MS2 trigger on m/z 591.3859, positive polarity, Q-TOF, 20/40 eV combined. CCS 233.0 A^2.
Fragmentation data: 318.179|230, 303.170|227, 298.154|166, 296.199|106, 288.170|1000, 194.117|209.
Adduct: [2M+H]+
Formula: C15H25N3O3
Groups: amide; methoxy; pyrrolidine; pyrazole
Smiles: COCC1CC(OC)CN1C(=O)CCc1cnn(C)c1C
